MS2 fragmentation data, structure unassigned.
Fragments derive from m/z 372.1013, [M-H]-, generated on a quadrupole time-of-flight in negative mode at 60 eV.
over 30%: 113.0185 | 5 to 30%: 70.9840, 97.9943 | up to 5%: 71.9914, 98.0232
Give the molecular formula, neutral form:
C18H19N3O4S
Inferred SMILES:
CC(c1ccccc1)N1CC(C(=O)NCc2nc(C(=O)O)cs2)CC1=O
